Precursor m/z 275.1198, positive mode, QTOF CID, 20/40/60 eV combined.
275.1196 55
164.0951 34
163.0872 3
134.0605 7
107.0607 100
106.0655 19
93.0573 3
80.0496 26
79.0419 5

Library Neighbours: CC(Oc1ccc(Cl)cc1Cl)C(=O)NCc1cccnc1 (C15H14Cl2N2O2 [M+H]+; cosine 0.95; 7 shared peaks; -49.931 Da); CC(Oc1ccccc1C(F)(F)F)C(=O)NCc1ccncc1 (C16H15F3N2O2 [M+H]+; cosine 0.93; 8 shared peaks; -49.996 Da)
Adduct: [M+H]+
Candidate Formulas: C10H18F4N2S (-0.6 ppm), C15H15FN2O2 (+2.8 ppm), C10H21F2O4P (-7.4 ppm); 24 CHNOPSFCl formulas within 10 ppm
Formula: C15H15FN2O2
Smiles: CC(Oc1ccc(F)cc1)C(=O)NCc1ccncc1
